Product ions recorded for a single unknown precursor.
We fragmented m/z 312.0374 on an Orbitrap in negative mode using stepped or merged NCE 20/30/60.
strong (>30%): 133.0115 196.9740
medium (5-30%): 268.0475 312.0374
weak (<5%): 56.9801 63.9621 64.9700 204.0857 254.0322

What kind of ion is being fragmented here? [M-H]-
Empirical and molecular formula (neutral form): C13H15NO4S2
Write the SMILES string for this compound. c12ccccc1scc2S(=O)(=O)N(CCC)CC(=O)O
